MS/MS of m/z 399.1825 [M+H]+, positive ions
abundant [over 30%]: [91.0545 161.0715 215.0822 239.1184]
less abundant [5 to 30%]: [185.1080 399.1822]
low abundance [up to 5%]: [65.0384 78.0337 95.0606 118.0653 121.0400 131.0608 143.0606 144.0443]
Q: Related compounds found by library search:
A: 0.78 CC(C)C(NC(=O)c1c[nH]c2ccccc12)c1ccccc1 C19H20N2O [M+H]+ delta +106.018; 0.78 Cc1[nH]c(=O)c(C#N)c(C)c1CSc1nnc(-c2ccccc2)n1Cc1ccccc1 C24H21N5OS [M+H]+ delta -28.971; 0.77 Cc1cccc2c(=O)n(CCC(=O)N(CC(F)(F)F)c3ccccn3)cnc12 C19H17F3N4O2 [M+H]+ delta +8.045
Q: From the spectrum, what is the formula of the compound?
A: C24H22N4O2
Q: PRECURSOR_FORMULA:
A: C24H23N4O2+
Q: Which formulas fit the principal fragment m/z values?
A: 215.0822 C12H11N2O2+; 161.0715 C9H9N2O+; 91.0545 C7H7+
Q: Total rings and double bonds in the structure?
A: 16
Q: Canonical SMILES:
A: c1ccnc(N(Cc2ccccc2)C(=O)CCn2cnc3c(C)cccc3c2=O)c1
Q: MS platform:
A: Bruker timsTOF Pro 2
Q: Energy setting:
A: stepped 20/40/60 eV
Q: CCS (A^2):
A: 185.1
